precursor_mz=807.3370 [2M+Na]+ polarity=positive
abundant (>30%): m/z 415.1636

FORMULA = C23H24N2O4
INSTRUMENT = Bruker timsTOF Pro 2
COLLISION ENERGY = 40 eV
CCS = 279.4
